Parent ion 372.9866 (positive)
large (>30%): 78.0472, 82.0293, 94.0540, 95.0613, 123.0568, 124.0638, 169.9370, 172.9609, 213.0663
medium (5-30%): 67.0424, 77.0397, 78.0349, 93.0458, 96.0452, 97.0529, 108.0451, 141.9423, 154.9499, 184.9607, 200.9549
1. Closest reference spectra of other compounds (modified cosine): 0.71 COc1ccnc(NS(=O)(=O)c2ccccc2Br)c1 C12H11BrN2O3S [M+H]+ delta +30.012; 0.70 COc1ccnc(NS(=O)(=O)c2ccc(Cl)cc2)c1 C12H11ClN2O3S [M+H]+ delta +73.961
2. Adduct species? [M+H]+
3. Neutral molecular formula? C13H13BrN2O4S
4. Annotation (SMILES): N(c1cc(OC)ccn1)S(=O)(=O)c1ccc(OC)cc1Br
5. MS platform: Bruker timsTOF Pro 2
6. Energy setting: 60 eV
7. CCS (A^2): 245.8
